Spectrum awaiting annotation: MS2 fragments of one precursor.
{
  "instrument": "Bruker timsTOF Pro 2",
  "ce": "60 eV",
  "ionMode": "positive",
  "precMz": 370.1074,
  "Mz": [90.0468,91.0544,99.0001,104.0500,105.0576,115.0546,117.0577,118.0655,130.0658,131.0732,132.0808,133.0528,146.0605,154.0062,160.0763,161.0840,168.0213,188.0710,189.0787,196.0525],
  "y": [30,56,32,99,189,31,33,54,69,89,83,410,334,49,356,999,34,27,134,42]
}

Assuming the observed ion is [M+H]+, M is 370.1074 - 1.0073 = 369.1001 Da.
formula_candidates=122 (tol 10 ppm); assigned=C18H16ClN5O2; error=+2.4 ppm; rdbe=13
Working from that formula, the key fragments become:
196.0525 C10H11ClNO+, loss of C8H6N4O
168.0213 C8H7ClNO+, loss of C10H10N4O
160.0763 C10H10NO+, loss of C8H7ClN4O
154.0062 C7H5ClNO+, loss of C11H12N4O
146.0605 C9H8NO+, loss of C9H9ClN4O
118.0655 C8H8N+, loss of C10H9ClN4O2
105.0576 C7H7N+, loss of C11H10ClN4O2
104.0500 C7H6N+, loss of C11H11ClN4O2
91.0544 C7H7+, loss of C11H10ClN5O2
Cleaved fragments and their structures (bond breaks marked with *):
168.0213 *N1CCOc2c(Cl)cccc21
We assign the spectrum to 1-(8-chloro-3,4-dihydro-2H-1,4-benzoxazin-4-yl)-2-(5-phenyl-2H-1,2,3,4-tetrazol-2-yl)propan-1-one, formula C18H16ClN5O2, SMILES CC(C(=O)N1CCOc2c(Cl)cccc21)n1nnc(-c2ccccc2)n1.
